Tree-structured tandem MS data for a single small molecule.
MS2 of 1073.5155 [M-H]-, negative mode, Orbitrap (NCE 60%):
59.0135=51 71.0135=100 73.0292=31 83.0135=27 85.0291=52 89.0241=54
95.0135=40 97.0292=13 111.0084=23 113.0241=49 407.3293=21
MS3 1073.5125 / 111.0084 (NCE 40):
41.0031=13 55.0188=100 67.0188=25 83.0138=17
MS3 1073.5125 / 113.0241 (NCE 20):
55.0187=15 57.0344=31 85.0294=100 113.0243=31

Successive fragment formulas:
C52H81O23-, minus C47H78O20 gives C5H3O3-
C52H81O23-, minus C47H76O20 gives C5H5O3-
1. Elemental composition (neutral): C52H82O23
2. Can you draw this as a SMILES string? CC1(C)CCC2(C(=O)OC3OC(CO)C(O)C(O)C3O)C(O)CC3(C)C(=CCC4C5(C)CCC(OC6OC(C(=O)O)C(OC7OCC(O)C(O)C7O)C(OC7OCC(O)(CO)C7O)C6O)C(C)(C)C5CCC43C)C2C1
